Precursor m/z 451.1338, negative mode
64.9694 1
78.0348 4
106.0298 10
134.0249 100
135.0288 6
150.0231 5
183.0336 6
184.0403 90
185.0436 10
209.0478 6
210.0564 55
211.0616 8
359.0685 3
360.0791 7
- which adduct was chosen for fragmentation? [M-H]-
- Write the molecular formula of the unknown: C24H24N2O5S
- Peak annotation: 210.0564 C13H8NO2-; 134.0249 C7H4NO2-; 106.0298 C6H4NO-
- Please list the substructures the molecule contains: amide, sulfonamide, benzene ring, morpholine
- Molecular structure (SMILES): O=C(Nc1ccc(OCc2ccccc2)cc1)c1cccc(S(=O)(=O)N2CCOCC2)c1
- MS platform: Bruker timsTOF Pro 2
- Which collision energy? 60 eV
- Collision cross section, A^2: 222.1
